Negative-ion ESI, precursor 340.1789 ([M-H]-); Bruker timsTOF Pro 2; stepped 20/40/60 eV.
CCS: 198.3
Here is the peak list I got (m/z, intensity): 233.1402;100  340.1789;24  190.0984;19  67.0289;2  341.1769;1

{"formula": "C18H23N5O2", "precursor_ion": "C18H22N5O2-", "fragments": "233.1402 C12H17N4O-, 190.0984 C10H12N3O-", "smiles": "Cc1c[nH]cc1C(=O)N1CCC(c2cc(O)nc(N3CCCC3)n2)C1"}
